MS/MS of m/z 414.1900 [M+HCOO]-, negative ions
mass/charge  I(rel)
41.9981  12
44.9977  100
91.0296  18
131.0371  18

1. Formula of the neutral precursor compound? C18H23N7O2
2. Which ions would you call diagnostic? 41.9981 = cyanate
3. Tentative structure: O=C(NCC12CCCC1CN(c1ccc3nnnn3n1)C2)C1=CCOCC1
4. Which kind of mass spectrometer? Orbitrap ID-X
5. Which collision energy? NCE 60
